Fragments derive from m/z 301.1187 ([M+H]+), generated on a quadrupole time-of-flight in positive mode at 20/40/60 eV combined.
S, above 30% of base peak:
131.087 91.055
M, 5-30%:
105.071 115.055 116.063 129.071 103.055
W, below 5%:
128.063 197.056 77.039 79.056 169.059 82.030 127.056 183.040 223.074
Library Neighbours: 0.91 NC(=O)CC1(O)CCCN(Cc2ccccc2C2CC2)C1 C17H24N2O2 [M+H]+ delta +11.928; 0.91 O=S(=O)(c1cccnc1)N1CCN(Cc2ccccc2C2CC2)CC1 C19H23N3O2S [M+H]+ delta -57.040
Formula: C16H16N2O4
Smiles: COC(=O)c1cc(C(=O)NC2CCC2c2ccccc2)on1
